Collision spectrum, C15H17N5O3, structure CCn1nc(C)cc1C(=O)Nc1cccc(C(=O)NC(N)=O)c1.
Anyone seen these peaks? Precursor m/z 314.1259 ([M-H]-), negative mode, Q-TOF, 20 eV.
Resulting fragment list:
297.100 | 12
271.120 | 100
161.036 | 16
